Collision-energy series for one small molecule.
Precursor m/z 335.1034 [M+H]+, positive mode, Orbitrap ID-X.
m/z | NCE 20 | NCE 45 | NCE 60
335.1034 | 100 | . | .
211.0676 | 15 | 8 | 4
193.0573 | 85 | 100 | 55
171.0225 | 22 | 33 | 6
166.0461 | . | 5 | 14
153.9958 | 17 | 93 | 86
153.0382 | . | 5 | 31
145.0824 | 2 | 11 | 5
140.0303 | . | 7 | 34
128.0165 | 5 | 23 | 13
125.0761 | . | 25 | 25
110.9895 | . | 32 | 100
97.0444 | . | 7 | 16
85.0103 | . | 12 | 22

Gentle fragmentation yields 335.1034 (C14H18F3N2O2S+) as the main ion, while stronger fragmentation makes 110.9895 (C5H3OS+) the main ion.
FRAGMENTS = 171.0225 C6H7N2O2S+; 153.9958 C6H4NO2S+; 145.0824 C8H11F2+; 128.0165 C5H6NOS+; 125.0761 C8H10F+; 110.9895 C5H3OS+; 97.0444 C6H6F+; 85.0103 C4H5S+
FORMULA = C14H17F3N2O2S
SMILES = NC(=O)c1ccc(C(=O)NCC2CCC(C(F)(F)F)CC2)s1
